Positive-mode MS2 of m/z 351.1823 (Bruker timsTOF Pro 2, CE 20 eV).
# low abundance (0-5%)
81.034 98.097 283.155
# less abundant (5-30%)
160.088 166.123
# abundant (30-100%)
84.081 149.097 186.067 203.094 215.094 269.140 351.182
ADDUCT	[M+H]+
FORMULA	C20H22N4O2
SMILES	CC1CCN(C(=O)Nc2ccn(-c3ccccc3)n2)C(c2ccco2)C1
